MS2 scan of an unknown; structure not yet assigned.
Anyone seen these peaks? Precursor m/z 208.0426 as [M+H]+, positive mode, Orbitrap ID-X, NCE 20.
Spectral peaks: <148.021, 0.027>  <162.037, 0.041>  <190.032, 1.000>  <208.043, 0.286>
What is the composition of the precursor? C10H10NO2S+
Label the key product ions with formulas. 190.032 C10H8NOS+; 162.037 C9H8NS+
What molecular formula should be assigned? C10H9NO2S
Structure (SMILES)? O=C(O)CCc1nc2ccccc2s1
